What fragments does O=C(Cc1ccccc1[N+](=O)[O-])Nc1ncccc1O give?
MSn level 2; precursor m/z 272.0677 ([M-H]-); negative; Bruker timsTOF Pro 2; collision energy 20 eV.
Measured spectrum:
#m/z	Height
107.0361	22
109.0411	999
135.0207	324
136.0412	113
162.0200	325
CCS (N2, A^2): 158.4
